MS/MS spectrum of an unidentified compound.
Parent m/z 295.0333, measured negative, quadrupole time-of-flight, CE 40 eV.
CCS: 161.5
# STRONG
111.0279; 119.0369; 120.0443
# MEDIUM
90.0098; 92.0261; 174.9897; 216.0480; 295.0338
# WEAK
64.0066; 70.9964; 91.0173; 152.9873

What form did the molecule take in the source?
[M-H]-
Suggest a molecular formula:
C11H12N4O2S2
Assigned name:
N-(4-cyano-1-methyl-1H-pyrazol-5-yl)-4,5-dimethylthiophene-2-sulfonamide
Connectivity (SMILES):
c1(S(=O)(=O)Nc2c(C#N)cnn2C)cc(C)c(C)s1
